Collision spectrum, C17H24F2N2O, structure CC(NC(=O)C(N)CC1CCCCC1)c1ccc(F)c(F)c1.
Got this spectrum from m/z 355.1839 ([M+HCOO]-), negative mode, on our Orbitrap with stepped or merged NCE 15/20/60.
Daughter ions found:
(44.9977; 100)
(113.0204; 10) <C6H3F2->
(309.1786; 34) <C17H23F2N2O->
